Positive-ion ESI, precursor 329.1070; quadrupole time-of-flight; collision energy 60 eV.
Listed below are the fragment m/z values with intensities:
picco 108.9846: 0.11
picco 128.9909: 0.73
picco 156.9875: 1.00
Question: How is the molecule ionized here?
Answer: [M+H]+
Question: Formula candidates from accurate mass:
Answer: C11H19F2N2O5P (-0.7 ppm), C15H18ClFN2O3 (+2.2 ppm), C13H15ClF2N6 (-5.3 ppm); 69 CHNOPSFCl formulas within 10 ppm
Question: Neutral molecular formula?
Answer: C15H18ClFN2O3
Question: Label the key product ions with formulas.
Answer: 128.9909 C6H3ClF+
Question: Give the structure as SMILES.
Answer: CNC(=O)CC1(O)CCCN(C(=O)c2ccc(F)cc2Cl)C1
